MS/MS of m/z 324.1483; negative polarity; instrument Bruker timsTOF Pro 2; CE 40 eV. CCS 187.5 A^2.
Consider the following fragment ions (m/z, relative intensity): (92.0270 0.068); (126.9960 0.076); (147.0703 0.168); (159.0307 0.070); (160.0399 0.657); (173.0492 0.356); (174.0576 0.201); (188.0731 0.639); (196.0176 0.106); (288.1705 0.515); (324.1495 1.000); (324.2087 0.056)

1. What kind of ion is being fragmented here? [M-H]-
2. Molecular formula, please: C16H24ClN3O2
3. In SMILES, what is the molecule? CC(CCN1CCN(C)CC1)NC(=O)c1cc(O)ccc1Cl
